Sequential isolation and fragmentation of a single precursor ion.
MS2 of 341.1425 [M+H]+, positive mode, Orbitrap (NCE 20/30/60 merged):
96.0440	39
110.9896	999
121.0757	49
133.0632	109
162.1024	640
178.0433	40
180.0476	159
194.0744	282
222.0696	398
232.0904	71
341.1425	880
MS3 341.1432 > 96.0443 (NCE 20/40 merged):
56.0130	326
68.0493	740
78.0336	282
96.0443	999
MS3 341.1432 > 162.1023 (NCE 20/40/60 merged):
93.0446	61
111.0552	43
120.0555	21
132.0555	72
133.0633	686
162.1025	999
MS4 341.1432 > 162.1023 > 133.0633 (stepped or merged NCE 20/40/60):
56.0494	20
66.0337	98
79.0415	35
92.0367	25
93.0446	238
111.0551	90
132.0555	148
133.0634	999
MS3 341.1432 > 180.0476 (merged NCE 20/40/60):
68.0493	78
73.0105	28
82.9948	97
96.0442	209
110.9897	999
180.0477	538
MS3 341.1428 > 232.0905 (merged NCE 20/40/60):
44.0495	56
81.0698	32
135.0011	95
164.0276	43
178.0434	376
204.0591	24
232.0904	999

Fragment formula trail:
C18H21N4OS+ -(C13H15N3S)-> C5H6NO+
C18H21N4OS+ -(C9H9NOS)-> C9H12N3+ -(C2H5)-> C7H7N3+
C18H21N4OS+ -(C9H11N3)-> C9H10NOS+
Q: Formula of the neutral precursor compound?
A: C18H20N4OS
Q: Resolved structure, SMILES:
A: CCCc1nc2cccnc2n1C1CCN(C(=O)c2ccsc2)C1
Q: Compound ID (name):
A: 3-{2-PROPYL-3H-IMIDAZO[4,5-B]PYRIDIN-3-YL}-1-(THIOPHENE-3-CARBONYL)PYRROLIDINE
